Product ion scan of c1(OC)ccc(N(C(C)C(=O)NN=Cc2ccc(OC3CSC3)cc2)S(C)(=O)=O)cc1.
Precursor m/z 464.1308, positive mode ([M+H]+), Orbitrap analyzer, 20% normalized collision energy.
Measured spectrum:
mz,intensity,formula
149.083,2,C9H11NO+
150.091,87,C9H12NO+
194.063,8,C10H12NOS+
385.145,100,C20H23N3O3S+
